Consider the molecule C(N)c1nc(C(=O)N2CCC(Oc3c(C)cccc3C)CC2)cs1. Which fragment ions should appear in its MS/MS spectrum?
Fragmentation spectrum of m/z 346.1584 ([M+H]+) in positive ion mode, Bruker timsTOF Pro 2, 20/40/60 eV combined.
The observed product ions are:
STRONG, 30-100% at m/z 111.986; 141.013; 224.086; 346.159.
MEDIUM, 5-30% at m/z 83.991; 96.999; 124.994; 126.001; 135.081; 170.039; 207.060; 246.059; 275.086; 329.132.
WEAK, 0-5% at m/z 82.066; 154.020; 159.023; 195.060; 264.070.
Ion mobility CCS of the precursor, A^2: 185.5
